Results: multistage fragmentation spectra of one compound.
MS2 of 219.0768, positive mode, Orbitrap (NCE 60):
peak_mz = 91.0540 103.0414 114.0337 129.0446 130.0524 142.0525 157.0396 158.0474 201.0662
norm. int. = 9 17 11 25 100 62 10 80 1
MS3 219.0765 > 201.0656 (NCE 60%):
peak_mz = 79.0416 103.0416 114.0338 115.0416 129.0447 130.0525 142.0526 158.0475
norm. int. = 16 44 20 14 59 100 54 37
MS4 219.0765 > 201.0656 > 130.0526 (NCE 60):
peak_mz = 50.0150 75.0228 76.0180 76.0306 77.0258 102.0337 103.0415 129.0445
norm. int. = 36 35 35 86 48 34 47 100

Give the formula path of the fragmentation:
C11H11N2O3+ -(H2O)-> C11H9N2O2+ -(C3H3O2)-> C8H6N2+
1. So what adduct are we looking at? [M+H]+
2. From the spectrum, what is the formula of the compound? C11H10N2O3
3. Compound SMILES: COc1ccc(-n2ccc(C(=O)O)n2)cc1
4. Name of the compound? 1-(4-methoxyphenyl)-1H-pyrazole-3-carboxylic acid
